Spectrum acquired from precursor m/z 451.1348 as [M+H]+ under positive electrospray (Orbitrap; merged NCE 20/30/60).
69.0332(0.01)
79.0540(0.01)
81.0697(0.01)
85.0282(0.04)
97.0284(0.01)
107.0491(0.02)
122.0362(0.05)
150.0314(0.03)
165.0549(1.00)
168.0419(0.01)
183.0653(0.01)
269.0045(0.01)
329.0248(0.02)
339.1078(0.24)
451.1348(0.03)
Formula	C20H22N2O10
Class	Nucleosides, nucleotides, and analogues / Pyrimidine nucleosides
Np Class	Carbohydrates; Nucleosides
Groups	ester, phenol, alcohol, methoxy, benzene ring, pyrimidine
Smiles	COc1cc(O)cc(C)c1C(=O)OC1C(CO)OC(n2ccc(=O)[nH]c2=O)C1OC(C)=O
Name	kipukasin B
